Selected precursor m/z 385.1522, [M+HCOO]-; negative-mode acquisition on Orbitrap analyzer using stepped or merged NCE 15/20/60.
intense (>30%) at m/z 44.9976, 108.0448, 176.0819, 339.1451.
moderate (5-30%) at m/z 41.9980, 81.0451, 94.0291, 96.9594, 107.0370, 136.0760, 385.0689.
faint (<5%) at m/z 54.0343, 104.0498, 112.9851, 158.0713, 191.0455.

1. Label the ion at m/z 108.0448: C6H6NO-
2. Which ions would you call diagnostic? 41.9980 = cyanate
3. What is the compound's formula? C18H20N4O3
4. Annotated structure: CCOc1ccccc1NC(=O)NCc1ccc(-c2ccnn2C)o1
